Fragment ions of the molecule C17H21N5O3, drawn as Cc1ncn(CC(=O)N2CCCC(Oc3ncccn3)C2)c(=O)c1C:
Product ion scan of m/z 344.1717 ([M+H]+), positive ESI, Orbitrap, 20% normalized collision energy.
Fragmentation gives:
(344.1730,63)[C17H22N5O3+] (248.1403,71)[C13H18N3O2+] (180.1134,114)[C9H14N3O+] (165.0659,1000)[C8H9N2O2+] (84.0804,336)[C5H10N+]
